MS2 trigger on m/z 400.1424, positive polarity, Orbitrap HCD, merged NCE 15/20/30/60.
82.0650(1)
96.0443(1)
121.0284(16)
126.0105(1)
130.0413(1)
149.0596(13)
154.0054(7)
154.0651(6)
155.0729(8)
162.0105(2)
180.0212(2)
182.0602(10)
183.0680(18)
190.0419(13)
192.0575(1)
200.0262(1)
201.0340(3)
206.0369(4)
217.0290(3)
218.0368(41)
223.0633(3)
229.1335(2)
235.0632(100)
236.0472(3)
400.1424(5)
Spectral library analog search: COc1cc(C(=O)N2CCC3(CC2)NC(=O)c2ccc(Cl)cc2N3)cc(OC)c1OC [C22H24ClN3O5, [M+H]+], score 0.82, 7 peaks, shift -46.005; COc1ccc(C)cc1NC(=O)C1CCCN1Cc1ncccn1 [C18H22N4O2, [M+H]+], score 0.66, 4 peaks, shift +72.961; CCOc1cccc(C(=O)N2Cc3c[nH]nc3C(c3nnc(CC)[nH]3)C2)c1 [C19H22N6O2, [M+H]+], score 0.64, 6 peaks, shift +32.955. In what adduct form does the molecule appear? [M+H]+. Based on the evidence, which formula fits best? C21H22ClN3O3. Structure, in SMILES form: CCOc1ccc(C(=O)N2CCC3(CC2)NC(=O)c2cccc(Cl)c2N3)cc1. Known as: 8'-CHLORO-1-(4-ETHOXYBENZOYL)-3',4'-DIHYDRO-1'H-SPIRO[PIPERIDINE-4,2'-QUINAZOLIN]-4'-ONE.
